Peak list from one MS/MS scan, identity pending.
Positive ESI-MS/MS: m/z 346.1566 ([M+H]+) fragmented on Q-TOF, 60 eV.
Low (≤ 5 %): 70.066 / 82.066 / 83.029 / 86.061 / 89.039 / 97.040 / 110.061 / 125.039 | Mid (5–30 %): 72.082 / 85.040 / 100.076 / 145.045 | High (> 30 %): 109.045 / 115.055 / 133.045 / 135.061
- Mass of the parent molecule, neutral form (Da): 345.1489
- Precursor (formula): C18H21FN3O3+
- Main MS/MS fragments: 145.045 C10H6F+, 135.061 C9H8F+, 133.045 C9H6F+, 115.055 C9H7+, 109.045 C7H6F+, 100.076 C5H10NO+, 85.040 C3H5N2O+, 72.082 C4H10N+
- Which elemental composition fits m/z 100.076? C5H10NO+
- Determine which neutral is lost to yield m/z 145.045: C8H15N3O3
- Motif-indicating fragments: 109.045 = fluorobenzyl, 100.076 = methylene-morpholinium
- Determine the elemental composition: C18H20FN3O3
- Determine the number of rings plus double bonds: 10
- Detected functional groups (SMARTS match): amide; benzene ring; morpholine; aryl fluoride
- Write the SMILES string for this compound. c1cc(F)ccc1C=CCC(=O)N1CC(C)OC(c2nnc(C)o2)C1
- What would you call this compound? 4-(4-fluorophenyl)-1-[(2R,6R)-2-methyl-6-(5-methyl-1,3,4-oxadiazol-2-yl)morpholin-4-yl]but-3-en-1-one
